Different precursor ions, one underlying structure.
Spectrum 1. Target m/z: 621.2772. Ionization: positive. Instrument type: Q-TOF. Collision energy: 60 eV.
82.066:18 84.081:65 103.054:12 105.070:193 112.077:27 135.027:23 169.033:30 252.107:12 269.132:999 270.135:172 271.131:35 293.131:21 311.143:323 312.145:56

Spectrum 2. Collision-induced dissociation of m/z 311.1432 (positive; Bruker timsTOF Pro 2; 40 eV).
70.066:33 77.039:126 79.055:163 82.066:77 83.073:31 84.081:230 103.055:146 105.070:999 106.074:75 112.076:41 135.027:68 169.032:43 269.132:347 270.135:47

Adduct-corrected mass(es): 310.1350 from 621.2772 as [2M+H]+, 310.1359 from 311.1432 as [M+H]+.
formula	C15H22N2O3S
fragments	from the [M+H]+ precursor, 269.132 C13H21N2O2S+, 105.070 C8H9+, 103.055 C8H7+, 84.081 C5H10N+, 79.055 C6H7+
smiles	C1CN(C(C)=O)CC1CNS(=O)(=O)c1ccccc1CC
